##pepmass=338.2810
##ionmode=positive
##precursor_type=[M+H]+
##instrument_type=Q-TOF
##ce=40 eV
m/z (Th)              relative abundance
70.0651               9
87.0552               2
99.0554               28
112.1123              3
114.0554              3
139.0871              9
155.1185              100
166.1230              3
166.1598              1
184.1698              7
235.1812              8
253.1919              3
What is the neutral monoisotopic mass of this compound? 337.2729. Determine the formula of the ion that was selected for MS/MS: C19H36N3O2+. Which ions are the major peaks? 155.1185 C8H15N2O+, 139.0871 C7H11N2O+, 99.0554 C4H7N2O+. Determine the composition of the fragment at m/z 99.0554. C4H7N2O+. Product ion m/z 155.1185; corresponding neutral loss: C11H21NO. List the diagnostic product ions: 70.0651 = pyrrolinium (proline/pyrrolidine immonium). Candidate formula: C19H35N3O2. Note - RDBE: 4. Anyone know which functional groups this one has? alcohol; tertiary amine; urea; pyrrolidine. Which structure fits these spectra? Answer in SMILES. CC1CCCN1CCNC(=O)N1CCCC1C1CCCCC1(C)O.
